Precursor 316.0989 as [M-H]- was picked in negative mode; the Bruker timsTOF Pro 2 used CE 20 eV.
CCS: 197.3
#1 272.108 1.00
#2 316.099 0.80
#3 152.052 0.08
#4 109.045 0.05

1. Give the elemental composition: C17H16FNO4
2. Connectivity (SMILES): Fc1ccc(C)c(C(=O)Nc2cc(COC)cc(C(=O)O)c2)c1
